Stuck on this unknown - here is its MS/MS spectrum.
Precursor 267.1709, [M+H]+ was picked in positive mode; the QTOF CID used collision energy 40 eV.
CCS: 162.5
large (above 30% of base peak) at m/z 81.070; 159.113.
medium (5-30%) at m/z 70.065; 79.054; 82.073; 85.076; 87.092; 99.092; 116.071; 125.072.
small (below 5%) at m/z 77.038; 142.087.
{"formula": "C14H22N2O3", "name": "1-[4-(cyclohex-3-ene-1-carbonyl)piperazin-1-yl]-2-methoxyethan-1-one", "smiles": "COCC(=O)N1CCN(C(=O)C2CC=CCC2)CC1"}
